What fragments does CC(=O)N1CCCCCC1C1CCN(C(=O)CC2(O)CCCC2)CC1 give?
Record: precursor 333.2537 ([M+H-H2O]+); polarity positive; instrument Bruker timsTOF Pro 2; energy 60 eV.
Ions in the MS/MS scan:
low, below 5%: 70.0652 [C4H8N+] / 82.0653 [C5H8N+] / 107.0852 [C8H11+] / 110.0962 [C7H12N+] / 124.1126 [C8H14N+] / 138.1286 [C9H16N+]. mid, 5-30%: 67.0544 [C5H7+] / 77.0388 [C6H5+] / 84.0804 [C5H10N+] / 91.0538 [C7H7+] / 93.0700 [C7H9+] / 95.0858 [C7H11+] / 96.0806 [C6H10N+] / 109.0651 [C7H9O+] / 166.1597 [C11H20N+] / 183.1863 [C11H23N2+] / 225.1972 [C13H25N2O+]. high, above 30% of base peak: 79.0542 [C6H7+] / 81.0699 [C6H9+] / 98.0966 [C6H12N+].
CCS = 179.2
